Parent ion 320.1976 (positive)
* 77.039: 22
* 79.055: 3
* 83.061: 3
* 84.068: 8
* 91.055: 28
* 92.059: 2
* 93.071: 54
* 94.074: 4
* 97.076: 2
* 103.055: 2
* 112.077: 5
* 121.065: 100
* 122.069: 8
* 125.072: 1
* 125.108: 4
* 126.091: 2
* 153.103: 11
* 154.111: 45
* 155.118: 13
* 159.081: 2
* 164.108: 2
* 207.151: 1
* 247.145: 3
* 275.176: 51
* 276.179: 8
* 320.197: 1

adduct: [M+H]+
formula: C17H25N3O3
fragments: 275.176 C16H23N2O2+; 154.111 C8H14N2O+; 153.103 C8H13N2O+; 121.065 C8H9O+; 93.071 C7H9+; 91.055 C7H7+; 84.068 C4H8N2+; 77.039 C6H5+
diagnostic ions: 91.055 = benzyl/tropylium; 77.039 = phenyl
name: 3-(4-{[4-(hydroxymethyl)phenyl]methyl}piperazin-1-yl)oxolane-3-carboxamide
smiles: c1cc(CO)ccc1CN1CCN(C2(C(N)=O)CCOC2)CC1
instrument: Bruker timsTOF Pro 2
collision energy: 40 eV
ccs: 176.2
